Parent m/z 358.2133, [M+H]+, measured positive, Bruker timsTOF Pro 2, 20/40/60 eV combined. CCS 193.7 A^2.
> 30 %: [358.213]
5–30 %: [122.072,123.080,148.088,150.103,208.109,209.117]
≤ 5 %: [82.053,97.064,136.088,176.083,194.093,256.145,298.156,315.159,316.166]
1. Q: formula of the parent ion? C20H28N3O3+
2. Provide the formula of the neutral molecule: C20H27N3O3
3. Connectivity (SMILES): C1CC(C(=O)OC)CCc2nnc(COc3cc(C)ccc3C(C)C)n21
